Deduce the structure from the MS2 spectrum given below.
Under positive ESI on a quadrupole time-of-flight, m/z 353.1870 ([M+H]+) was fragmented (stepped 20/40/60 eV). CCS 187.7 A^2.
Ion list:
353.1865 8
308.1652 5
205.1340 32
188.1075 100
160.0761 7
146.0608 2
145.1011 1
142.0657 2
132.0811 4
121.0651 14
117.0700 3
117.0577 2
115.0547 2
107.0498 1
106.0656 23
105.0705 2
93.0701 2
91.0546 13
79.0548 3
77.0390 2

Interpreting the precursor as [M+H]+ gives M = 353.1870 - 1.0073, i.e. 352.1797 Da.
10 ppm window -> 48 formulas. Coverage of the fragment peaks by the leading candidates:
C14H24N8OS +1.0 ppm, 99%
C21H24N2O3 +2.9 ppm, 99%
C16H25ClN6O +5.4 ppm, 97%
C15H25N6O2P +5.9 ppm, 97%
C14H21FN8O2 +7.3 ppm, 97%
Parsimony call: C21H24N2O3 (+2.9 ppm, RDBE 11) beats C14H24N8OS, which covers the fragments equally but needs more heteroatom kinds.
Subformula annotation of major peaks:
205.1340 C12H17N2O+, loss of C9H8O2
188.1075 C12H14NO+, loss of C9H11NO2
160.0761 C10H10NO+, loss of C11H15NO2
132.0811 C9H10N+, loss of C12H15NO3
121.0651 C8H9O+, loss of C13H16N2O2
106.0656 C7H8N+, loss of C14H17NO3
91.0546 C7H7+, loss of C14H18N2O3; benzyl/tropylium
Assigned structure COc1ccccc1CC(=O)NCc1cccc(NC(=O)C2CCC2)c1; molecular formula C21H24N2O3.
